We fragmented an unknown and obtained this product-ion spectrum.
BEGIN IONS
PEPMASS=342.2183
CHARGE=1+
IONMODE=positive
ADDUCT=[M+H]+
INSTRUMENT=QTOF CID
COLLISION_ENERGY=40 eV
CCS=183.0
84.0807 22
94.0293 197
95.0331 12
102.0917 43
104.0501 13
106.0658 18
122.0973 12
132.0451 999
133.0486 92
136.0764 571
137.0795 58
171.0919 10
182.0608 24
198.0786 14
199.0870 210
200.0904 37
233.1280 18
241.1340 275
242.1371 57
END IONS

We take [M+H]+, so the intact neutral weighs 342.2183 - 1.0073 = 341.2110 Da.
10 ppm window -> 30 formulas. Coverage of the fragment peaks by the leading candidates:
C20H27N3O2 +2.0 ppm, 90%
C15H28ClN7 +4.5 ppm, 78%
C13H24FN9O +6.6 ppm, 81%
The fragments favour C20H27N3O2 (+2.0 ppm; RDBE 9).
Formulas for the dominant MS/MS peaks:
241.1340 C15H17N2O+, loss of C5H11NO
199.0870 C12H11N2O+, loss of C8H17NO
136.0764 C8H10NO+, loss of C12H18N2O
132.0451 C8H6NO+, loss of C12H22N2O
102.0917 C5H12NO+, loss of C15H16N2O
94.0293 C5H4NO+, loss of C15H24N2O
Fragment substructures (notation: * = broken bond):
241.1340 *Cc1ccccc1NC(=O)c1cccn1C(C)C
199.0870 *Cc1ccccc1NC(=O)c1cccn1*
136.0764 *C(=O)c1cccn1C(C)C
132.0451 *Cc1ccccc1NC(*)=O
These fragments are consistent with N-{2-[(4-hydroxypiperidin-1-yl)methyl]phenyl}-1-(propan-2-yl)-1H-pyrrole-2-carboxamide, C20H27N3O2 (CC(C)n1cccc1C(=O)Nc1ccccc1CN1CCC(O)CC1).
